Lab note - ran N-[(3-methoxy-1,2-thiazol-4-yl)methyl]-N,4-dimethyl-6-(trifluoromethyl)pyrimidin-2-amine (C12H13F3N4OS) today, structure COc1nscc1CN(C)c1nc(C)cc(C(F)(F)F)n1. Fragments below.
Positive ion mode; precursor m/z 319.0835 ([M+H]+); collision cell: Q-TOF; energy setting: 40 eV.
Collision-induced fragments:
m/z 70.9960 = 0.058; 73.0117 = 0.115; 98.0065 = 0.049; 98.9904 = 0.225; 100.0220 = 0.037; 101.0061 = 0.355; 128.0170 = 0.857; 143.0425 = 0.055; 148.0376 = 0.023; 157.0576 = 0.023; 163.0481 = 0.046; 164.0610 = 0.023; 177.0642 = 0.033; 183.0609 = 0.059; 184.0686 = 0.117; 204.0750 = 1.000.
